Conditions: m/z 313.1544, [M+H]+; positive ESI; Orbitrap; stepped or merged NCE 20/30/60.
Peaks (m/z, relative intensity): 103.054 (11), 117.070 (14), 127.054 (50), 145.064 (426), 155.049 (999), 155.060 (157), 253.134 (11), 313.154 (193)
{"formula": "C18H20N2O3", "smiles": "O=C(O)CCN1CCN(C(=O)c2cccc3ccccc23)CC1"}
